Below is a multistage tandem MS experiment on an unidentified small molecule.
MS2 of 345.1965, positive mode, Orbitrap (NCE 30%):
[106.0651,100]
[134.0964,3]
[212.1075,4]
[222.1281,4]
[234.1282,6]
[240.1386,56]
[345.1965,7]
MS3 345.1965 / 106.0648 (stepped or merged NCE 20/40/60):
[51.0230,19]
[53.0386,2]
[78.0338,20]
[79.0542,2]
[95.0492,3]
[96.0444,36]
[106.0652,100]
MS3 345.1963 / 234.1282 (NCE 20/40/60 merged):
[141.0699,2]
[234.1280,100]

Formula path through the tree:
C23H25N2O+, minus C16H17NO gives C7H8N+
C23H25N2O+, minus C6H9NO gives C17H16N+
Ion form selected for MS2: [M+H]+
Which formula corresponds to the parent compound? C23H24N2O
Deduced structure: CC(CCc1ccccn1)(CCc1ccccn1)C(=O)c1ccccc1
